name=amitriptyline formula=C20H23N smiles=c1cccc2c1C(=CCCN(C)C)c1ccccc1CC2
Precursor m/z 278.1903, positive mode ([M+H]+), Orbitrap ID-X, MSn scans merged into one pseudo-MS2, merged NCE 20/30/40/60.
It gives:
- high, > 30 %: 91.054 / 105.070 / 117.070 / 189.070 / 191.085 / 202.077 / 233.132 / 278.190
